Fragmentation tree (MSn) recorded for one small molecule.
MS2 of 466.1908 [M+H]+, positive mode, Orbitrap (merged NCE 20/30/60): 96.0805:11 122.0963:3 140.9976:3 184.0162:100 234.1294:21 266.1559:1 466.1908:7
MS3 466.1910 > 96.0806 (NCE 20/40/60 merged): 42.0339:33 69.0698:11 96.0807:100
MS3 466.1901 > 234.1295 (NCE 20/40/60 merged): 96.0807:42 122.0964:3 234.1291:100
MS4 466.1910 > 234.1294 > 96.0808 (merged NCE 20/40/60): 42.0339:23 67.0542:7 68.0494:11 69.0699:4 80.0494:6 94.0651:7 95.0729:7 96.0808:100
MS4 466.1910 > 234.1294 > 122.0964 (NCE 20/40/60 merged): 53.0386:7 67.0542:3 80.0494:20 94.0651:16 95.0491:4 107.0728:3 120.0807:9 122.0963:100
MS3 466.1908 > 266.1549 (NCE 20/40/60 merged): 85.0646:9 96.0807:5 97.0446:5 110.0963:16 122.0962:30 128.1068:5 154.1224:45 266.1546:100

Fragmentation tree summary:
C23H30ClFN3O4+ -(C17H20ClFN2O4)-> C6H10N+
C23H30ClFN3O4+ -(C9H13ClN2O3)-> C14H17FNO+ -(C8H7FO)-> C6H10N+
C23H30ClFN3O4+ -(C9H13ClN2O3)-> C14H17FNO+ -(C6H5FO)-> C8H12N+
C23H30ClFN3O4+ -(C8H9ClN2O2)-> C15H21FNO2+
Q: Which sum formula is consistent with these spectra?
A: C23H29ClFN3O4
Q: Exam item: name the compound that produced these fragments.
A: cisapride
Q: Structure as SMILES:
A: COc1cc(N)c(Cl)cc1C(=O)NC1CCN(CCCOc2ccc(F)cc2)CC1OC
